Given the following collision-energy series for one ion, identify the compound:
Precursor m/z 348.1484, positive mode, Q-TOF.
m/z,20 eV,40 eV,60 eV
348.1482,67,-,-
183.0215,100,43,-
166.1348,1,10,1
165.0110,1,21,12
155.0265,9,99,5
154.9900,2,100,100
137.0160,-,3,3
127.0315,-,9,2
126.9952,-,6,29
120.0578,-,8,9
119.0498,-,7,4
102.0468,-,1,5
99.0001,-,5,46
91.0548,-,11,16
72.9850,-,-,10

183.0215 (C9H8ClO2+) dominates at low energy and 154.9900 (C7H4ClO2+) at high energy.
- Ionization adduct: [M+H]+
- From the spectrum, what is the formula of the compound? C18H22ClN3O2
- Tentative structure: CCOc1cc(Cl)ccc1C(=O)N1CCC(c2cnn(C)c2)CC1
